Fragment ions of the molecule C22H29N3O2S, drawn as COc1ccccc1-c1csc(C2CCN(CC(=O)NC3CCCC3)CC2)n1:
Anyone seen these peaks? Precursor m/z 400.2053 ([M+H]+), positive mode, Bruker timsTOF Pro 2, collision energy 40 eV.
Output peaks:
major:
96.0818 [C6H10N+] / 244.0798 [C14H14NOS+] / 287.1222 [C16H19N2OS+]
moderate:
192.0486 [C10H10NOS+] / 400.2072 [C22H30N3O2S+]
minor:
94.0660 [C6H8N+] / 229.0564 [C13H11NOS+] / 258.0955 [C15H16NOS+]
Ion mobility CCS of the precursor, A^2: 194.8
